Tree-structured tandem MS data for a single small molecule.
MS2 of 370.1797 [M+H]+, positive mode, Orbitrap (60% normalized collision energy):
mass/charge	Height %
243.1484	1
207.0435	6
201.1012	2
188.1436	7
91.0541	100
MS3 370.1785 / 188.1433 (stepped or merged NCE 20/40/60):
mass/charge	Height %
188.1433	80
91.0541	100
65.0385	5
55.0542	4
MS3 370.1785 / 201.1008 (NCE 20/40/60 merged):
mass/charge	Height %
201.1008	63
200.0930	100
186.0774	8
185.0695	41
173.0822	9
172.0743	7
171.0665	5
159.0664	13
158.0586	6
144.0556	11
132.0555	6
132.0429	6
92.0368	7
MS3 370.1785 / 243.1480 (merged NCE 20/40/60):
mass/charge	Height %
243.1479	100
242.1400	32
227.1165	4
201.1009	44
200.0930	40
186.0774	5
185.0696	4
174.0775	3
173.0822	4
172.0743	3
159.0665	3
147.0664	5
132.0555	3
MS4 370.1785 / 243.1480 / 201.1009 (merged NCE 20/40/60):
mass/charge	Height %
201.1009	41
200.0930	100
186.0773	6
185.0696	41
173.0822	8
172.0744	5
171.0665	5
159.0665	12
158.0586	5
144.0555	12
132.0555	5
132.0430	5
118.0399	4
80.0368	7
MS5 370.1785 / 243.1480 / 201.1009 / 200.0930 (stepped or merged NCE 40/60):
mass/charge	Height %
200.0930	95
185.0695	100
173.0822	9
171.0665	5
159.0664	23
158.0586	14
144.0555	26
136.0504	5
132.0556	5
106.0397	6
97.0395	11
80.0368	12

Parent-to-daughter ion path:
C20H25ClN5+, minus C7H7ClN4 gives C13H18N+
C20H25ClN5+, minus C10H14Cl gives C10H11N5+
C20H25ClN5+, minus C7H8Cl gives C13H17N5+, minus C3H6 gives C10H11N5+, minus H gives C10H10N5+
formula: C20H24ClN5
smiles: CC1CCN(Cc2ccccc2)CC1N(C)c1nc(Cl)nc2[nH]ccc12
